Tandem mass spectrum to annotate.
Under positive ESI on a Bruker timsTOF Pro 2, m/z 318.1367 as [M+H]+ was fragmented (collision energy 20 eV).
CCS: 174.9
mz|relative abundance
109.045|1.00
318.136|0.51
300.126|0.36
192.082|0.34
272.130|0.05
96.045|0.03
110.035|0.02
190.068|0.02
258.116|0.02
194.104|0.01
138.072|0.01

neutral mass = 317.1288
fragments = 300.126 C15H15FN5O+; 192.082 C11H11FNO+; 109.045 C7H6F+
diagnostic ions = 109.045 = fluorobenzyl
formula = C15H16FN5O2
smiles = Cn1ncc(C(=O)NC2CCN(Cc3ccc(F)cc3)C2=O)n1
